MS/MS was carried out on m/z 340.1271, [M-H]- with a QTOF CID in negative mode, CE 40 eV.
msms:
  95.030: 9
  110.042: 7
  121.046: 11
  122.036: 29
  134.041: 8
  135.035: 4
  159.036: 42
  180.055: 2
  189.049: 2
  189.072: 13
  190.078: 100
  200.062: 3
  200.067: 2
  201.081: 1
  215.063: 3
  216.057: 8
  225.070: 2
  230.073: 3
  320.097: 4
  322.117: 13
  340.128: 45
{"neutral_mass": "341.1340", "precursor_ion": "C19H16F2N3O-", "fragments": "190.078 C10H9FN3-; 159.036 C9H4FN2-; 122.036 C5H4N3O-", "formula": "C19H17F2N3O", "rdbe": "12", "groups": "amide, benzene ring, pyrazole, aryl fluoride", "smiles": "Cc1cc(NC(=O)CCc2ccc(F)cc2)n(-c2ccc(F)cc2)n1", "name": "3-(4-fluorophenyl)-N-[1-(4-fluorophenyl)-3-methyl-1H-pyrazol-5-yl]propanamide"}
